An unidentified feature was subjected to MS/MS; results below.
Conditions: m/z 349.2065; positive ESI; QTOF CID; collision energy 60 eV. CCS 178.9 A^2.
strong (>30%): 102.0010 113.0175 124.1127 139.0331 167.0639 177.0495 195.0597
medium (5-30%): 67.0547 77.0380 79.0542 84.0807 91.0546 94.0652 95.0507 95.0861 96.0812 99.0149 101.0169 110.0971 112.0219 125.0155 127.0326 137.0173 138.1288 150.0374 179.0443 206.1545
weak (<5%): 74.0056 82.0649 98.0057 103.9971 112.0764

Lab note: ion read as [M+H]+, so M = 349.2065 - 1.0073 = 348.1992 Da.
Elemental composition C18H28N4OS (+2.4 ppm, RDBE 7), picked from 30 formulas within 10 ppm.
Fragment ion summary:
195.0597 C9H11N2OS+, loss of C9H18N2
177.0495 C9H9N2S+, loss of C9H20N2O
167.0639 C8H11N2S+, loss of C10H18N2O
139.0331 C6H7N2S+, loss of C12H22N2O
124.1127 C8H14N+, loss of C10H15N3OS
Record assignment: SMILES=CN1CCCC1C1CCCN1C(=O)C1CCCN(c2nccs2)C1; formula=C18H28N4OS
Note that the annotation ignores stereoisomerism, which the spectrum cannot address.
